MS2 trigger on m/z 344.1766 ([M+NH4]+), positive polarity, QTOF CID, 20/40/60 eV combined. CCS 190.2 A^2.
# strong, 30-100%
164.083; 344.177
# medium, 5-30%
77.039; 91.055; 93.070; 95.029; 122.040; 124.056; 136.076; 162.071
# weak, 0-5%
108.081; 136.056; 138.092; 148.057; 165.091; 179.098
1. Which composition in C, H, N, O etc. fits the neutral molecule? C14H22N4O3S
2. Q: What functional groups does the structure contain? sulfonamide; urea; pyridine; piperidine
3. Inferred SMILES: Cc1cc(NC(=O)N(C)C2CCN(S(C)(=O)=O)CC2)ccn1
